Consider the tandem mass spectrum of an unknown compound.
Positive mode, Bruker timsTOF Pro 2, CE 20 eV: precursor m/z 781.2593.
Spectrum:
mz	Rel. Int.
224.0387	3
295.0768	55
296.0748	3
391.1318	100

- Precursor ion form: [2M+H]+
- Write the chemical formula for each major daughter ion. 296.0748 C17H14NO2S+
- m/z 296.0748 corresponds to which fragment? C17H14NO2S+
- Provide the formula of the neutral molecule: C19H22N2O5S
- What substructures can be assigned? lactam, sulfonamide, benzene ring, morpholine, furan
- Structure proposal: Cc1ccc(C2COCCN2S(=O)(=O)c2ccc3c(c2)CCCC(=O)N3)o1
